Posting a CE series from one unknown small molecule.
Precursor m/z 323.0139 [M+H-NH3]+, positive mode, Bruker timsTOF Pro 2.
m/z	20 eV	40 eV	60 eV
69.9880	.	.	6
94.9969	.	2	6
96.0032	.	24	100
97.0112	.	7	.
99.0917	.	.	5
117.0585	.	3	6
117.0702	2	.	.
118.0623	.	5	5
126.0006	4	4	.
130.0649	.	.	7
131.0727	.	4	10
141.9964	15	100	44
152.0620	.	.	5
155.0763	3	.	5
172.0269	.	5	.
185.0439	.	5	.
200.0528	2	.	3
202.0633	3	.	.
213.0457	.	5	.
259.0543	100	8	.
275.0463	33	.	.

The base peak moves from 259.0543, C13H11N2O2S+, at the lowest energy to 96.0032, C5H4S+, at the highest.
{"fragments": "259.0543 C13H11N2O2S+, 141.9964 C5H4NO2S+, 131.0727 C9H9N+, 96.0032 C5H4S+", "formula": "C13H13N3O4S2", "smiles": "NS(=O)(=O)c1ccc2c(c1)CCN2Cc1csc([N+](=O)[O-])c1"}
